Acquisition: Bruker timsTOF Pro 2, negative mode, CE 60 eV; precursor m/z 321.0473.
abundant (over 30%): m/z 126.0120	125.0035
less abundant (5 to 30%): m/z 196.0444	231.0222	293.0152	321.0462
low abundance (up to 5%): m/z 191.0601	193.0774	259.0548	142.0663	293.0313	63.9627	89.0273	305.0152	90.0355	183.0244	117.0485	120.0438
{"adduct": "[M-H]-", "fragments": "293.0152 C13H10ClN2O2S-, 196.0444 C9H10NO2S-, 126.0120 C6H5ClN-", "neutral_losses": "C2H4 (ethylene) to 293.0152", "formula": "C15H15ClN2O2S", "groups": "aniline nitrogen, sulfonamide, benzene ring, aryl chloride", "smiles": "O=S(=O)(Nc1cccc(Cl)c1)c1ccc2c(c1)CCCN2"}
